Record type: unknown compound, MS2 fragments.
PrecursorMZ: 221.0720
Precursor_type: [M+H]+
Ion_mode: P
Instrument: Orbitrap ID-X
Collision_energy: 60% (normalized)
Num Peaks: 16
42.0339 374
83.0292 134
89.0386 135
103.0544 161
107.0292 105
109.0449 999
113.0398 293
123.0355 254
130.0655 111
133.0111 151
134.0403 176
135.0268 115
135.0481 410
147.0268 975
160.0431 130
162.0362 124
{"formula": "C11H9FN2O2", "groups": "carboxylic acid, benzene ring, pyrazole, aryl fluoride", "smiles": "Cc1nn(-c2cccc(F)c2)cc1C(=O)O"}
